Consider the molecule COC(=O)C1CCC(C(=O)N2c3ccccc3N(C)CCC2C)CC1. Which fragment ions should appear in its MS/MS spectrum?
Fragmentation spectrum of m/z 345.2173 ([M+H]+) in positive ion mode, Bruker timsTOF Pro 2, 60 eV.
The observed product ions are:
77.0392 : 54 C6H5+
79.0548 : 286 C6H7+
81.0703 : 1000 C6H9+
94.0656 : 25 C6H8N+
106.0655 : 47 C7H8N+
108.0813 : 22 C7H10N+
119.0608 : 205 C7H7N2+
120.0681 : 163 C7H8N2+
122.0842 : 21 C7H10N2+
133.0764 : 96 C8H9N2+
135.0920 : 348 C8H11N2+
147.0920 : 59 C9H11N2+
161.1076 : 27 C10H13N2+
162.1152 : 32 C10H14N2+
177.1390 : 23 C11H17N2+
CCS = 180.6
